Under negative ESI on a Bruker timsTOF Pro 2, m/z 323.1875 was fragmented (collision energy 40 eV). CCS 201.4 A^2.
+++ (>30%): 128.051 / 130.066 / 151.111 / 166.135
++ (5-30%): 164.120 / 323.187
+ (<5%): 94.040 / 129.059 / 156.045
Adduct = [M-H]-
Candidate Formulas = C19H24N4O (-0.7 ppm), C11H26ClFN8 (-1.6 ppm), C14H24F4N4 (+3.3 ppm), C19H29FOS (+7.6 ppm); 23 CHNOPSFCl formulas within 10 ppm
Formula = C19H24N4O
Fragments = 166.135 C9H16N3-, 164.120 C9H14N3-, 130.066 C9H8N-, 128.051 C9H6N-
Rdbe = 10
Smiles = CC(C)CCc1cc(NC(=O)Cc2c[nH]c3ccccc23)n(C)n1
